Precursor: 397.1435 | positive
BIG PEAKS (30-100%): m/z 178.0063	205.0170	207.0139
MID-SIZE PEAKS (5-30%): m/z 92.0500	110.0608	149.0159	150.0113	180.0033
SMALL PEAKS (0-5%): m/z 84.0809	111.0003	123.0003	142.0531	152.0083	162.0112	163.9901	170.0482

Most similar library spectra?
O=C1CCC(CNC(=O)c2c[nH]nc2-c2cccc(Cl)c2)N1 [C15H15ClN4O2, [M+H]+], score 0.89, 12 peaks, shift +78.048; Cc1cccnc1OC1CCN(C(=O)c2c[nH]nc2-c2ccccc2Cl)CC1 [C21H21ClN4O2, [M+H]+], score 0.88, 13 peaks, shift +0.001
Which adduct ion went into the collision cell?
[M+H]+
Possible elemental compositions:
C21H21ClN4O2 (+2.3 ppm), C14H23F3N6S2 (-3.9 ppm), C15H28N2O6S2 (-6.7 ppm), C14H26FN4O4PS (-8.6 ppm); 157 CHNOPSFCl formulas within 10 ppm
What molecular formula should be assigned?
C21H21ClN4O2
Major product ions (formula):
205.0170 C10H6ClN2O+, 110.0608 C6H8NO+, 92.0500 C6H6N+
Suggested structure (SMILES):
c1ccc(Cl)c(-c2n[nH]cc2C(=O)N2CCC(Oc3ccc(C)cn3)CC2)c1
Instrument:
Bruker timsTOF Pro 2
Which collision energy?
60 eV
CCS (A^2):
184.6
